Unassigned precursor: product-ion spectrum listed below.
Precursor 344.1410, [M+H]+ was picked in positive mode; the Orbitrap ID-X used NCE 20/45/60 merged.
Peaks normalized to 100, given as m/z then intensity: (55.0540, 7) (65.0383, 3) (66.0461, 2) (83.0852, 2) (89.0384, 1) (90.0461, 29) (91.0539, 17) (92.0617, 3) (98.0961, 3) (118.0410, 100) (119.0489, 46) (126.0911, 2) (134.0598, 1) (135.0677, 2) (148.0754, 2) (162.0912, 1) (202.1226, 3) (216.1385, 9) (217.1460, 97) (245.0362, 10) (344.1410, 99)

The [M+H]+ assignment implies a neutral mass of 344.1410 - 1.0073 = 343.1337 Da.
formula_candidates=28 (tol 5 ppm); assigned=C20H22ClNO2; error=-0.5 ppm; rdbe=10
Here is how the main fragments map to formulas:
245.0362 C14H10ClO2+, loss of C6H13N
217.1460 C14H19NO+, loss of C6H4ClO
216.1385 C14H18NO+, loss of C6H5ClO
202.1226 C13H16NO+, loss of C7H7ClO
119.0489 C8H7O+, loss of C12H16ClNO
91.0539 C7H7+, loss of C13H16ClNO2; benzyl/tropylium
90.0461 C7H6+, loss of C13H17ClNO2
55.0540 C4H7+, loss of C16H16ClNO2
Interpreted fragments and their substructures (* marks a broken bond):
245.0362 *C(=O)c1cccc(COc2ccccc2Cl)c1
217.1460 *Cc1cccc(C(=O)N2CCCCC2C)c1
216.1385 *Cc1cccc(C(=O)N2CCCCC2C)c1
202.1226 *c1cccc(C(=O)N2CCCCC2C)c1
Correct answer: CC1CCCCN1C(=O)c1cccc(COc2ccccc2Cl)c1 with formula C20H22ClNO2
